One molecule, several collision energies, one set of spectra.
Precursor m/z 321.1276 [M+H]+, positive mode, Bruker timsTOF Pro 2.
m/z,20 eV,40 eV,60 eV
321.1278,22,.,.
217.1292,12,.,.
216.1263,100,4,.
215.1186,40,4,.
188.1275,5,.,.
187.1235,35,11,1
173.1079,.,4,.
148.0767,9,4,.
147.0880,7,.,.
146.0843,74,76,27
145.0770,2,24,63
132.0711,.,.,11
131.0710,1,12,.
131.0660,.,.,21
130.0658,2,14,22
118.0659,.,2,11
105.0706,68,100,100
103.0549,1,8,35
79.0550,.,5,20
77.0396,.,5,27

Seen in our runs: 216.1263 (C13H16N2O+) tops the low-energy scan, 105.0706 (C8H9+) tops the high-energy scan.
{"fragments": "216.1263 C13H16N2O+; 215.1186 C13H15N2O+; 187.1235 C12H15N2+; 146.0843 C9H10N2+; 145.0770 C9H9N2+; 105.0706 C8H9+; 103.0549 C8H7+; 79.0550 C6H7+", "formula": "C16H20N2O3S", "smiles": "Cc1ccccc1Cc1noc(C(C)(C)S(=O)(=O)C2CC2)n1"}
